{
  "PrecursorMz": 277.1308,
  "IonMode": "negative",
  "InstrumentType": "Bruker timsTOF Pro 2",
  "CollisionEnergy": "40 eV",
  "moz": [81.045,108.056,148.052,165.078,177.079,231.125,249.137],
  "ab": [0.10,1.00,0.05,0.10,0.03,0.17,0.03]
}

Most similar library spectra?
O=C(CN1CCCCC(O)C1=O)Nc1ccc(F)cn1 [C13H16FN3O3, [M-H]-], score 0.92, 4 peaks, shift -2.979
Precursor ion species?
[M-H]-
Q: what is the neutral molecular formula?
C13H18N4O3
Neutral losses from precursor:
CO (carbon monoxide) to 249.137
Proposed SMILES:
n1cc(NC(=O)CN2CCCCC(O)C2=O)cnc1C
